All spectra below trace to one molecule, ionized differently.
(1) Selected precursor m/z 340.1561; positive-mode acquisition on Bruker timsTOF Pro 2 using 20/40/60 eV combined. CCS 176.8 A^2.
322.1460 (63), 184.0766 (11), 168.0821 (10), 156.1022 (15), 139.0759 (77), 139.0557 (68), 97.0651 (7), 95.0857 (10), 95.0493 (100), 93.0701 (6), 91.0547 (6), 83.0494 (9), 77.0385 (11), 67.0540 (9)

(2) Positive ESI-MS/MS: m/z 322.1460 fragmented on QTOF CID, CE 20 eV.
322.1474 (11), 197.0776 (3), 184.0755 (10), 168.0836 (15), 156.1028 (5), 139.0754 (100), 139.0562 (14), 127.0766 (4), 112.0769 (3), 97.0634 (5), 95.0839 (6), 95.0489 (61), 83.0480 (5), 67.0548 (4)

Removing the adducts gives 339.1488 from 340.1561 as [M+H]+, 339.1493 from 322.1460 as [M+H-H2O]+.
FORMULA	C17H22FNO5
FRAGMENTS	from the [M+H]+ precursor, 322.1460 C17H21FNO4+; 156.1022 C8H14NO2+; 139.0759 C8H11O2+; 139.0557 C8H8FO+; 95.0493 C6H7O+
SMILES	COc1ccc(CC(=O)NCC(C(=O)O)C2CCOCC2)cc1F
